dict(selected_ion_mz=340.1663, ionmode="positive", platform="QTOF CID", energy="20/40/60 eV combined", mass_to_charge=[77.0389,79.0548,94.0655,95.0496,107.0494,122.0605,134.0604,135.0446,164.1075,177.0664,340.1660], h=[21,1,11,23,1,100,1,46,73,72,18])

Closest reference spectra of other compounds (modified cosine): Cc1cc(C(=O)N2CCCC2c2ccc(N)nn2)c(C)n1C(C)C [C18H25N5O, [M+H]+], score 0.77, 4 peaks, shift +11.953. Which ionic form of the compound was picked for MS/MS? [M+H]+. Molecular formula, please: C19H21N3O3. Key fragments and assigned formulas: 177.0664 C9H9N2O2+; 164.1075 C10H14NO+; 122.0605 C7H8NO+; 95.0496 C6H7O+; 94.0655 C6H8N+; 77.0389 C6H5+. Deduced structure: COc1ccccc1-c1nnc(CNc2ccccc2OC(C)C)o1.
